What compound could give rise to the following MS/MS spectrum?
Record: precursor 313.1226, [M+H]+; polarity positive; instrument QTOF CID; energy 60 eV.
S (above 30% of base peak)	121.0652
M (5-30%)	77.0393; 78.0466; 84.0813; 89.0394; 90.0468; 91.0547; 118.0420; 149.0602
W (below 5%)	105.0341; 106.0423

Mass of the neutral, [M+H]+ basis: 313.1226 - 1.0073 = 312.1153 Da
formula_candidates=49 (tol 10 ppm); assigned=C14H20N2O4S; error=+3.0 ppm; rdbe=6
How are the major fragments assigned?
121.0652 C8H9O+, loss of C6H12N2O3S
118.0420 C8H6O+, loss of C6H15N2O3S
91.0547 C7H7+, loss of C7H14N2O4S; benzyl/tropylium
90.0468 C7H6+, loss of C7H15N2O4S
77.0393 C6H5+, loss of C8H16N2O4S; phenyl
Cleaved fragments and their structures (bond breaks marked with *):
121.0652 *Cc1ccc(C(*)=O)cc1
118.0420 *Cc1ccc(C(*)=O)cc1
91.0547 *Cc1ccc(*)cc1
90.0468 *Cc1ccc(*)cc1
Formula C14H20N2O4S - structure O=S(=O)(NCc1ccc(C(=O)OC)cc1)N1CCCCC1.
